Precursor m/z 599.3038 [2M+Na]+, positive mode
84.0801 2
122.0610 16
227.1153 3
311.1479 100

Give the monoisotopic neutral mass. 288.1586
What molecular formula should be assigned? C15H20N4O2
Write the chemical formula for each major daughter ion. 311.1479 C15H20N4NaO2+, 227.1153 C12H16N2NaO+, 122.0610 C7H8NO+
In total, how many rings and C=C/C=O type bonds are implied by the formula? 8
Top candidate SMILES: CCc1[nH]ccc1C(=O)NC(C)(c1noc(C)n1)C1CC1
Which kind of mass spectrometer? Bruker timsTOF Pro 2
Which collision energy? stepped 20/40/60 eV
Collision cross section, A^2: 241.3
